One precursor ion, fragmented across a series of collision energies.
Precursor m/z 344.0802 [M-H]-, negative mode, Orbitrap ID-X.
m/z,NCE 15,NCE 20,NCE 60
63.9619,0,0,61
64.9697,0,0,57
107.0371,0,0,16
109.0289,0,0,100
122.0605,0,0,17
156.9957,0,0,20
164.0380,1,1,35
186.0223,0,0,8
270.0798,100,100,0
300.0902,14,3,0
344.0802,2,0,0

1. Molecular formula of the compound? C14H19NO7S
2. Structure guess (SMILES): COc1c(OC)cc(S(=O)(=O)NC2CCCOC2)cc1C(=O)O
